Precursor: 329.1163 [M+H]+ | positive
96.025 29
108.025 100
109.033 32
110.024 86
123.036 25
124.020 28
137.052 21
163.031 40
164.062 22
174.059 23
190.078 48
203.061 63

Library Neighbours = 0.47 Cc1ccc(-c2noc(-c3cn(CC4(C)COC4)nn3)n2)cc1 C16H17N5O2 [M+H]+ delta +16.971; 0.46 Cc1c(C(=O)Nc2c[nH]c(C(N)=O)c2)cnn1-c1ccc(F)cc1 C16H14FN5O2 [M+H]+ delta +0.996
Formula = C15H13FN6O2
Fragments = 203.061 C11H8FN2O+, 174.059 C10H7FN2+, 110.024 C5H4NO2+, 109.033 C6H4FN+, 108.025 C6H3FN+
Rdbe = 12
Smiles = Cc1cc(C(=O)Nc2ccc(F)c(-n3nnnc3C3CC3)c2)no1
Name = N-[3-(5-cyclopropyl-1H-1,2,3,4-tetrazol-1-yl)-4-fluorophenyl]-5-methyl-1,2-oxazole-3-carboxamide
Instrument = Bruker timsTOF Pro 2
Collision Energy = 60 eV
Ccs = 180.1
